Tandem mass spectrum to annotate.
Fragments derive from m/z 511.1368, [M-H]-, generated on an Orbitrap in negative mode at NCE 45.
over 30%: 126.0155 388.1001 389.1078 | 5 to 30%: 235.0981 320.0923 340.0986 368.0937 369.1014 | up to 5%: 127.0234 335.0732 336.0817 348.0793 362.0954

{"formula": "C24H22F2N6O3S", "smiles": "CCN(C)S(=O)(=O)Nc1ccc(F)c(C(=O)c2c[nH]c3ncc(-c4cnc(C5CC5)nc4)cc23)c1F"}
